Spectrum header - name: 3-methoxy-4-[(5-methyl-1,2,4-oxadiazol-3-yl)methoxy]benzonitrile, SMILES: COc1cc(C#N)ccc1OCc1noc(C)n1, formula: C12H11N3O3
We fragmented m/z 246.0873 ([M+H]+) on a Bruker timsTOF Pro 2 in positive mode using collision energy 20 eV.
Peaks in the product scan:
strong (>30%): 187.0501 204.0775 246.0878
medium (5-30%): 144.0548 145.0401 159.0551 172.0508 189.0516
Ion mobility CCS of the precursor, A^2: 155.5
